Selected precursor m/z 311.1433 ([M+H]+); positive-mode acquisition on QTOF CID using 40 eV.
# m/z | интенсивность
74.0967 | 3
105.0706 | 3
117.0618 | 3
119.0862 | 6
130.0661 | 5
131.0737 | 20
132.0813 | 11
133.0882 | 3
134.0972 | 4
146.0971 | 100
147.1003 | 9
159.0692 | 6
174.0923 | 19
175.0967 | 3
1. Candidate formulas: C15H20ClFN4 (-0.1 ppm), C13H27O4PS (-2.4 ppm), C15H22N2O3S (+2.9 ppm), C12H21ClF2N4O (-3.8 ppm), C12H20F2N2O5 (+6.4 ppm); 35 CHNOPSFCl formulas within 10 ppm
2. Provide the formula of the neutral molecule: C15H22N2O3S
3. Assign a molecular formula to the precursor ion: C15H23N2O3S+
4. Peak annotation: 174.0923 C11H12NO+, 146.0971 C10H12N+, 131.0737 C9H9N+
5. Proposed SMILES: CCN(CC)S(=O)(=O)CC(=O)N1CCc2ccc(C)cc21
